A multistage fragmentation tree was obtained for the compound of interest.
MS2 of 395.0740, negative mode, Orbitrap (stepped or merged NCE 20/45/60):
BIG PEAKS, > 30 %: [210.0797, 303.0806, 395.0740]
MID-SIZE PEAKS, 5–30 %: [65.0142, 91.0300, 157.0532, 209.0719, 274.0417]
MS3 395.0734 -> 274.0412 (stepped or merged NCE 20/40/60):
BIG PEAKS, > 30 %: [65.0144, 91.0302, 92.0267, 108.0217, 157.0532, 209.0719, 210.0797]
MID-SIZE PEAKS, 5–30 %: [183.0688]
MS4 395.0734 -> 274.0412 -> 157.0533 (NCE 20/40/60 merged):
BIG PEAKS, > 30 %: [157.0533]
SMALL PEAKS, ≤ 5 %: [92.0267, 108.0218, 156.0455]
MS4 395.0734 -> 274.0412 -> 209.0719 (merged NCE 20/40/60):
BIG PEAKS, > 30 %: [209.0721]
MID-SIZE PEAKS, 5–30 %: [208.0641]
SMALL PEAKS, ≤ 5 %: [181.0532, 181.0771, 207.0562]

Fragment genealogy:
C17H19N2O5S2- -(C4H9O2S)-> C13H10N2O3S-
- PRECURSOR_TYPE: [M-H]-
- Which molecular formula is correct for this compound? C17H20N2O5S2
- Structure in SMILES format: CCOc1ccc(S(=O)(=O)Nc2cccc(N3CCCS3(=O)=O)c2)cc1
